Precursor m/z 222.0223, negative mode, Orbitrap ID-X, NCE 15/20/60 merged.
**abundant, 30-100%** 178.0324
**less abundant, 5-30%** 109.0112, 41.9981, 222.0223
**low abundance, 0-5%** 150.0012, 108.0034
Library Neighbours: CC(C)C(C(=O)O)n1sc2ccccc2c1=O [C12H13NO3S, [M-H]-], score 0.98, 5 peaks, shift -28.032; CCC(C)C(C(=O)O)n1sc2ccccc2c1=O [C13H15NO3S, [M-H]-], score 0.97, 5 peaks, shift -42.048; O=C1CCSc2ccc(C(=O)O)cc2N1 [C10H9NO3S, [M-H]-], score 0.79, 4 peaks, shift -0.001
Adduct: [M-H]-
Formula: C10H9NO3S
Fragments: 178.0324 C9H8NOS-, 41.9981 CNO-
Diagnostic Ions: 41.9981 = cyanate
Smiles: CC(C(=O)O)n1sc2ccccc2c1=O
